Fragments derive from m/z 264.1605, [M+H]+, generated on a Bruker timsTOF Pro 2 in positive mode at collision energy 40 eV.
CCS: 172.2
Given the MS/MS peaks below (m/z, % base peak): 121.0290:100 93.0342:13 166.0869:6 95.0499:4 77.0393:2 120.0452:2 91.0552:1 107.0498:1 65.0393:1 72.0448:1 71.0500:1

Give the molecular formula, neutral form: C15H21NO3. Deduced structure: C1C(OCC)CC1Oc1ccc(C(=O)NCC)cc1.
